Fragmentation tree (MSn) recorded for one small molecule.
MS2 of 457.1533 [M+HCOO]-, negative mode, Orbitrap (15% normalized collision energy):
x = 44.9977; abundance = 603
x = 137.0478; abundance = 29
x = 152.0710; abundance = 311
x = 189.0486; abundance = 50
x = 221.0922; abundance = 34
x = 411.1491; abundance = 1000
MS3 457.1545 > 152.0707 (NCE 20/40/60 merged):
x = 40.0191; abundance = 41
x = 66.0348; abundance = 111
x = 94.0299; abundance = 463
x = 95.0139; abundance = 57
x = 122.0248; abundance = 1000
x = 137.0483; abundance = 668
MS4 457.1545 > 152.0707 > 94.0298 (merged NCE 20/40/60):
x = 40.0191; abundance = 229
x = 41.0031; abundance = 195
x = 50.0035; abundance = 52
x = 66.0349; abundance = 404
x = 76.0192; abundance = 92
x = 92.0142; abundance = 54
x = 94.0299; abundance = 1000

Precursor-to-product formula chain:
C22H25N4O5S- -(C14H15N3O3S)-> C8H10NO2- -(C3H6O)-> C5H4NO-
Question: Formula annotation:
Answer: C21H24N4O3S
Question: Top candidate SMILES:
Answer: COc1cccc(NC(=O)NCCn2nc(-c3ccsc3)cc2C2CC2)c1OC
